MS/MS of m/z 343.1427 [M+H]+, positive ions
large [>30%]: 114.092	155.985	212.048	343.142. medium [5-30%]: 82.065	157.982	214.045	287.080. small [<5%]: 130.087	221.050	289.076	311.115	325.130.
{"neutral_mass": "342.1346", "candidate_formulas": "C17H19ClN6 (-1.6 ppm), C16H23ClN2O4 (+2.3 ppm), C16H24Cl2N4 (-7.0 ppm); 65 CHNOPSFCl formulas within 10 ppm", "formula": "C16H23ClN2O4", "fragments": "287.080 C12H16ClN2O4+, 212.048 C10H11ClNO2+, 155.985 C6H3ClNO2+, 130.087 C6H12NO2+, 114.092 C6H12NO+, 82.065 C5H8N+", "neutral_losses": "C4H8 (butene) to 287.080", "smiles": "COC1CC(CO)N(C(=O)c2cnc(OCC(C)C)c(Cl)c2)C1", "instrument": "Bruker timsTOF Pro 2", "collision_energy": "20 eV", "ccs": "185.7"}
